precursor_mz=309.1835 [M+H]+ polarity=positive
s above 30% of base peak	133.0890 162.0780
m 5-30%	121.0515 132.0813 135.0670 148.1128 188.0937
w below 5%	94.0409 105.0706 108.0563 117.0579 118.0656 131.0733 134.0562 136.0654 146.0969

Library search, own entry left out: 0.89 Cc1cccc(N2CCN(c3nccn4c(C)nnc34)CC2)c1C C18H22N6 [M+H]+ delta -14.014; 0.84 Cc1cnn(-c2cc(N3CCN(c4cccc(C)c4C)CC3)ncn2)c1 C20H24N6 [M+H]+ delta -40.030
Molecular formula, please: C17H20N6
Assign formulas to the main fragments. 188.0937 C9H10N5+; 162.0780 C7H8N5+; 148.1128 C10H14N+; 133.0890 C9H11N+; 132.0813 C9H10N+
Elucidated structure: Cc1cccc(N2CCN(c3nccn4cnnc34)CC2)c1C
Instrument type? Bruker timsTOF Pro 2
Which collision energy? 40 eV
